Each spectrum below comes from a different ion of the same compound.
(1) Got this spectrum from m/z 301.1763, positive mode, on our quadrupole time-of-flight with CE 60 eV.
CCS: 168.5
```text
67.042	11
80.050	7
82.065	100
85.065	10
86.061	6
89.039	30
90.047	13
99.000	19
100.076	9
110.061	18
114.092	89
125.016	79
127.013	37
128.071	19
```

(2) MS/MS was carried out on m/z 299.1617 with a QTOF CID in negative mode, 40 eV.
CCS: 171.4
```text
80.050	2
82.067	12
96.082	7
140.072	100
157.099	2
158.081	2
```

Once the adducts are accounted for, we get 300.1690 from 301.1763 as [M+H]+; 300.1690 from 299.1617 as [M-H]-.
FORMULA: C14H24N2O5
FRAGMENTS: from the [M+H]+ precursor, 128.071 C6H10NO2+, 114.092 C6H12NO+, 110.061 C6H8NO+, 89.039 C7H5+, 82.065 C5H8N+
SMILES: COCC1(C(=O)O)CCCN1C(=O)CNC(=O)C(C)(C)C
NAME: 1-[2-(2,2-dimethylpropanamido)acetyl]-2-(methoxymethyl)pyrrolidine-2-carboxylic acid
